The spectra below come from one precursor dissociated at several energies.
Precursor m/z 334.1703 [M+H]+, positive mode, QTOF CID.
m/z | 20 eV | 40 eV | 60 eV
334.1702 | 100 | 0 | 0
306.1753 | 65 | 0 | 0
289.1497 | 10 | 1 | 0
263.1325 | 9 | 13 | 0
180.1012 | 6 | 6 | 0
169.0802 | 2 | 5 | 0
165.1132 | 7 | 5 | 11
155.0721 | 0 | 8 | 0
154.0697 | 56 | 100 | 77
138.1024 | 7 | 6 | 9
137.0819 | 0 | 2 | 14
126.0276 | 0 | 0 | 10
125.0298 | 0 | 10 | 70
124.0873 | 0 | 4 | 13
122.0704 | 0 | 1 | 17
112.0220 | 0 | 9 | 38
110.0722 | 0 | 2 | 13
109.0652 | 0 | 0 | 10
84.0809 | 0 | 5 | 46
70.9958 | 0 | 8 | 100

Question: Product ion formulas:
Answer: 306.1753 C15H24N5S+, 165.1132 C8H13N4+, 154.0697 C8H12NS+, 137.0819 C6H9N4+, 125.0298 C6H7NS+, 124.0873 C6H10N3+, 122.0704 C6H8N3+, 112.0220 C5H6NS+
Question: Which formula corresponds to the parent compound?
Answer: C16H23N5OS
Question: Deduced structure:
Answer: c1(N2CCN(Cc3csc(CCCC)n3)CC2=O)cnn(C)c1
